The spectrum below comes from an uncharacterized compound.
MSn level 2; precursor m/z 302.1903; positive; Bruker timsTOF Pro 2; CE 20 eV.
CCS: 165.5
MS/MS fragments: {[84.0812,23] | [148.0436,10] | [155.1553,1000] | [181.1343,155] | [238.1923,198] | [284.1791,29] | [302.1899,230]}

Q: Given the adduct [M+H]+, what is the neutral mass? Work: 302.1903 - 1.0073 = 301.1830 Da.
Formula: C14H27N3O2S, +2.1 ppm, RDBE 3 (one of 13 candidates at 10 ppm).
The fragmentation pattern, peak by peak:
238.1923 C13H24N3O+, loss of CH4OS
181.1343 C10H17N2O+, loss of C4H11NOS
155.1553 C9H19N2+, loss of C5H9NO2S
Result: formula C14H27N3O2S, SMILES CC(CS(C)=O)NC(=O)N1CCC(CN2CCCC2)C1
